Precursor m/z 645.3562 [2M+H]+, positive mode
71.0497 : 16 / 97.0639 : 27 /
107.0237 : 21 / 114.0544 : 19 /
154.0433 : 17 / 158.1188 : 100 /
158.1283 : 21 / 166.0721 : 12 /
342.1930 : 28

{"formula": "C14H22N6O3", "groups": "urea; morpholine", "smiles": "O=C(NCc1nnnn1C1CC1)N1CCOC(C2CCCO2)C1", "instrument": "Bruker timsTOF Pro 2", "collision_energy": "60 eV", "ccs": "242.7"}
